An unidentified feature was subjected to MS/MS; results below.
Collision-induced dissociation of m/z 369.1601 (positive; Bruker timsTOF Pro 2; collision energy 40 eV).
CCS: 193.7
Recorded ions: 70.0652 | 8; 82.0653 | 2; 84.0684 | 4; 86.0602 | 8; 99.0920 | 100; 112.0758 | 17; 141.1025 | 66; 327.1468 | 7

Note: [M+H]+ assumed; M = 369.1601 - 1.0073 = 368.1528 Da.
Q: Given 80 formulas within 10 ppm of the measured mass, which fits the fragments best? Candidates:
C24H20N2O2 +0.9 ppm, 100%
C16H24N4O4S +2.7 ppm, 100%
C19H21ClN6 +3.3 ppm, 100%
Fragment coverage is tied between C16H24N4O4S and C24H20N2O2; the assignment is C16H24N4O4S (+2.7 ppm, RDBE 7).
Taking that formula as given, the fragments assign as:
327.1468 C14H23N4O3S+, loss of ketene (C2H2O)
141.1025 C7H13N2O+, loss of C9H12N2O3S
112.0758 C6H10NO+, loss of C10H15N3O3S
99.0920 C5H11N2+, loss of C11H14N2O4S
86.0602 C4H8NO+, loss of C12H17N3O3S
84.0684 C4H8N2+, loss of C12H17N2O4S
70.0652 C4H8N+, loss of C12H17N3O4S
Fragmentation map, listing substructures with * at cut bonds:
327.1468 *N1CCN(CC(=O)Nc2cc(S(N)(=O)=O)cc(C)c2C)CC1
141.1025 *CN1CCN(C(C)=O)CC1
112.0758 *CCN(CC*)C(C)=O
99.0920 *CN1CCN(*)CC1
Everything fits CC(=O)N1CCN(CC(=O)Nc2cc(S(N)(=O)=O)cc(C)c2C)CC1, a C16H24N4O4S molecule.
